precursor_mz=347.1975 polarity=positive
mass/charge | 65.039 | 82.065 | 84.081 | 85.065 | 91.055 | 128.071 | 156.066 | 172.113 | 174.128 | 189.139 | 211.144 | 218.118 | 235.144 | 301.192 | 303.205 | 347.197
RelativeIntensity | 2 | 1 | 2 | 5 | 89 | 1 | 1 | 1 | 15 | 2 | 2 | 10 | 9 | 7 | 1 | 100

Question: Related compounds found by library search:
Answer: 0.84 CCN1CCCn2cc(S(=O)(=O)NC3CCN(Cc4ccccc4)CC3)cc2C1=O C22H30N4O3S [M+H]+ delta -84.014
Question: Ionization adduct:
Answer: [M+H]+
Question: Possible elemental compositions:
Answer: C20H22N6 (-1.1 ppm), C10H28FN6O4P (+2.5 ppm), C19H26N2O4 (+2.8 ppm), C13H27N6O3P (+5.8 ppm), C16H27F5O2 (-8.4 ppm); 39 CHNOPSFCl formulas within 10 ppm
Question: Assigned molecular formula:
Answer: C19H26N2O4
Question: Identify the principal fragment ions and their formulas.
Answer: 218.118 C13H16NO2+; 174.128 C12H16N+; 91.055 C7H7+
Question: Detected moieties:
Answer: carboxylic acid; amide; tertiary amine; benzene ring; piperidine
Question: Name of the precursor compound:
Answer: 1-benzyl-3-(oxane-2-amido)piperidine-3-carboxylic acid
Question: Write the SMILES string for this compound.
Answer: c1ccc(CN2CCCC(NC(=O)C3CCCCO3)(C(=O)O)C2)cc1
Question: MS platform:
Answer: Bruker timsTOF Pro 2
Question: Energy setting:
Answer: 20/40/60 eV combined
Question: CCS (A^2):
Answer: 186.0
